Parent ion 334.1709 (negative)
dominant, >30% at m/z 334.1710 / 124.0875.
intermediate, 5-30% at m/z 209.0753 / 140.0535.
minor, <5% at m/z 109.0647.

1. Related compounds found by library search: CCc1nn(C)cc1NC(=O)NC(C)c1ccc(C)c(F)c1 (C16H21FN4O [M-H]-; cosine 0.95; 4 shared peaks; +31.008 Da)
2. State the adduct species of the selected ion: [M-H]-
3. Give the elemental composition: C16H25N5OS
4. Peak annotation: 209.0753 C10H13N2OS-; 140.0535 C7H10NS-; 124.0875 C6H10N3-
5. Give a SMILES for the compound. s1cc(C(C)(C)C)nc1C(C)NC(=O)Nc1cc(CC)nn1C
6. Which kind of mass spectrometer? Bruker timsTOF Pro 2
7. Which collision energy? 20 eV
8. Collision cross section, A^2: 196.7
